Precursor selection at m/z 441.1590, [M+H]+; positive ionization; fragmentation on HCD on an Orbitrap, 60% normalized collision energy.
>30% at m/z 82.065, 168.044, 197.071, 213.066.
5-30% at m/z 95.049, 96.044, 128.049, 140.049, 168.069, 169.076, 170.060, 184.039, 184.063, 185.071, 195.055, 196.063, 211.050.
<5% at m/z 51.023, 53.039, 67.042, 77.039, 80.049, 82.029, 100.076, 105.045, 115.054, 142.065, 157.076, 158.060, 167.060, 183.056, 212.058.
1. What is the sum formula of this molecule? C22H24N4O4S
2. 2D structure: O=C1CCCCN1C1CCN(S(=O)(=O)c2cnc3onc(-c4ccccc4)c3c2)CC1
